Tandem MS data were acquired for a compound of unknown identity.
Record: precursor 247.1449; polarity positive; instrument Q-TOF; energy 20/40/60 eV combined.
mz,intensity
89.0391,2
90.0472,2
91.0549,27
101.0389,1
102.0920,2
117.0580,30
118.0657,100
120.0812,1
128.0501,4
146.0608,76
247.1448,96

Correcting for [M+H]+, the parent compound comes out at 247.1449 - 1.0073 = 246.1376 Da.
Even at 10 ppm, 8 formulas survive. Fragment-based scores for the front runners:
C7H18N8S +0.4 ppm, 12%
C11H19FN2O3 -1.4 ppm, 1%
C14H18N2O2 +3.2 ppm, 100%
C7H15FN8O +9.5 ppm, 99%
The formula C14H18N2O2 best accounts for the observed fragments, at +3.2 ppm and RDBE 7.
Main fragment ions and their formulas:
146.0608 C9H8NO+, loss of C5H11NO
128.0501 C9H6N+, loss of C5H13NO2
118.0657 C8H8N+, loss of C6H11NO2
117.0580 C8H7N+, loss of C6H12NO2
91.0549 C7H7+, loss of C7H12N2O2
The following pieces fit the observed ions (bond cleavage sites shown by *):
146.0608 *C(=O)C1CC1c1cccnc1
118.0657 *C1CC1c1cccnc1
117.0580 *C1CC1c1cccnc1
The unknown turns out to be rac-(1R,2R)-N-[(oxolan-3-yl)methyl]-2-(pyridin-3-yl)cyclopropane-1-carboxamide; its formula is C14H18N2O2 and its SMILES is O=C(NCC1CCOC1)C1CC1c1cccnc1.
